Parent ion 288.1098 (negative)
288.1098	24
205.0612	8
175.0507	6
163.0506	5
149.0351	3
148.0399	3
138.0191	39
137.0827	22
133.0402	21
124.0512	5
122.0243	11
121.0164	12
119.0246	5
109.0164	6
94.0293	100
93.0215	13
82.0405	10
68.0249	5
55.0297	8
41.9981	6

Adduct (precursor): [M-H]-. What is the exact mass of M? 289.1175. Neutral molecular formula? C13H15N5O3. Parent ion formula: C13H14N5O3-. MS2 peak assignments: 137.0827 C6H9N4-; 133.0402 C7H5N2O-; 122.0243 C6H4NO2-; 94.0293 C5H4NO-; 82.0405 C3H4N3-. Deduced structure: c1cc(=O)[nH]cc1C(=O)N1CCOCC1c1ncnn1C. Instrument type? Orbitrap ID-X. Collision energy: 45% (normalized).
